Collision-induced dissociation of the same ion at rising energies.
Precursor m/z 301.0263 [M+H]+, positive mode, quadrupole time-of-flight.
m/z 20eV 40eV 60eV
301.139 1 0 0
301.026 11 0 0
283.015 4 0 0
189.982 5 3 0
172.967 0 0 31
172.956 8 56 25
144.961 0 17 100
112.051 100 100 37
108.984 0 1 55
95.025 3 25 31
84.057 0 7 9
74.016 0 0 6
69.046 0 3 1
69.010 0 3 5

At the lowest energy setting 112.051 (C4H6N3O+) is the base peak; at the highest, 144.961 (C6H3Cl2+) is.
{"fragments": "172.956 C7H3Cl2O+; 144.961 C6H3Cl2+; 112.051 C4H6N3O+; 108.984 C6H2Cl+; 95.025 C4H3N2O+", "formula": "C11H10Cl2N4O2", "name": "N-[2-(5-amino-1,3,4-oxadiazol-2-yl)ethyl]-2,5-dichlorobenzamide", "smiles": "C(Cc1nnc(N)o1)NC(=O)c1cc(Cl)ccc1Cl"}
